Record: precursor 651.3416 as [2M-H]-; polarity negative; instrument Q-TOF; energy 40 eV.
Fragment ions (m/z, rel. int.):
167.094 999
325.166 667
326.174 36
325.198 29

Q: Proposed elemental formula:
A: C18H22N4O2
Q: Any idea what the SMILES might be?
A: O=C(Cc1cccc(C2CC2)c1)N1CCCC(c2nc(=O)[nH][nH]2)C1
